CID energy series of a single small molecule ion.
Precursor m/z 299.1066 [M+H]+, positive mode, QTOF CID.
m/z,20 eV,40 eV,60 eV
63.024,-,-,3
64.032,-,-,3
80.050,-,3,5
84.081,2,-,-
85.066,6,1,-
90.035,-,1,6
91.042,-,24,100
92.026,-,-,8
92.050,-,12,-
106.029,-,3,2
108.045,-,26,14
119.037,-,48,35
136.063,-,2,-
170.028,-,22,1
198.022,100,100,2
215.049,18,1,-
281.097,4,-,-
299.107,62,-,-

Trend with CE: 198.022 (C8H8NO3S+) dominant early, 91.042 (C6H5N+) dominant late.
Question: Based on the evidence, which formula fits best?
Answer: C13H18N2O4S
Question: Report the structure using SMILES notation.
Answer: CS(=O)(=O)Nc1cccc(C(=O)NCC2CCCO2)c1
